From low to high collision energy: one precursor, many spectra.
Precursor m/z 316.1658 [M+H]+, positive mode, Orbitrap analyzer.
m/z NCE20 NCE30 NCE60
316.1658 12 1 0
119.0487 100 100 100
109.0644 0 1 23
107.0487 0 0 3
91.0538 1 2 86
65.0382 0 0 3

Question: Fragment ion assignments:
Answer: 119.0487 C8H7O+, 109.0644 C7H9O+, 91.0538 C7H7+
Question: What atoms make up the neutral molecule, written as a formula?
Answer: C17H21N3O3
Question: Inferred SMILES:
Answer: Cc1ccccc1C(=O)N1CCC2(CC1)C(=O)N(C)C(=O)N2C
